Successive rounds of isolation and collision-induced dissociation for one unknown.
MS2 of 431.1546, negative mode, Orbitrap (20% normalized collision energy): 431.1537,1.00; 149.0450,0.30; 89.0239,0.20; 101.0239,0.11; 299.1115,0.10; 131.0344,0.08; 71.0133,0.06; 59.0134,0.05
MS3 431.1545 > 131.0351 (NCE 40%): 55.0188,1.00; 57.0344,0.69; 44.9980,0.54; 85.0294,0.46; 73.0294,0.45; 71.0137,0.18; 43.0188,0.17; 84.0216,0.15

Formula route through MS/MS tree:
C19H27O11- -(C14H20O7)-> C5H7O4-
What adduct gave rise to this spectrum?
[M-H]-
Based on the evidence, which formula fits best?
C19H28O11
Compound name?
Osmanthuside H
Give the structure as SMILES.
OCC1(O)COC(OCC2OC(OCCc3ccc(O)cc3)C(O)C(O)C2O)C1O
